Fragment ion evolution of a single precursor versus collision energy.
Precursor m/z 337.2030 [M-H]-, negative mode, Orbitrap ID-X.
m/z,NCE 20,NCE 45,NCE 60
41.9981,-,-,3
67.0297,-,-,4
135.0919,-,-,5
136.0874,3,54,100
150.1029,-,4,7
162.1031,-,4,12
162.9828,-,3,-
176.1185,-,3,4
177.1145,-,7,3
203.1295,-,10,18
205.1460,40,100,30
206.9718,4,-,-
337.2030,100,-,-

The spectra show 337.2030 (C20H25N4O-) as the strongest signal at low energy, with 136.0874 (C7H10N3-) taking its place at high energy.
fragments	205.1460 C11H17N4-, 203.1295 C11H15N4-, 162.1031 C9H12N3-, 136.0874 C7H10N3-
formula	C20H26N4O
smiles	CC(C)c1nccc(NC2CCN(C(=O)CCc3ccccc3)C2)n1
